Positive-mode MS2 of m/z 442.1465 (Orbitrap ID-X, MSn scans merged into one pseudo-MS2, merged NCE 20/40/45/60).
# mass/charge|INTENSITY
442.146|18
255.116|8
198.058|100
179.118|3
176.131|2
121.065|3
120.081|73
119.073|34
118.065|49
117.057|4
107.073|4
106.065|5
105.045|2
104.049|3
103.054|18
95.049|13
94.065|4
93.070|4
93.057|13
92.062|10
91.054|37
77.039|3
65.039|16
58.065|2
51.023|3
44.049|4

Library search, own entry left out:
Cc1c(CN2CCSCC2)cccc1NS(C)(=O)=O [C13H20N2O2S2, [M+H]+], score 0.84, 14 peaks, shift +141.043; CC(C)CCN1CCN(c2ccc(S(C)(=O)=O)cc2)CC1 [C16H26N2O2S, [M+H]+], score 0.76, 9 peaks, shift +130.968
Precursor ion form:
[M+H]+
Neutral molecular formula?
C19H27N3O5S2
Q: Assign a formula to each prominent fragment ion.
198.058 C9H12NO2S+, 120.081 C8H10N+, 119.073 C8H9N+, 118.065 C8H8N+, 91.054 C7H7+
Molecule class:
Sulfanilides
Inferred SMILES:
CN(CCOc1ccc(NS(C)(=O)=O)cc1)CCc1ccc(NS(C)(=O)=O)cc1
Compound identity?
Dofetilide
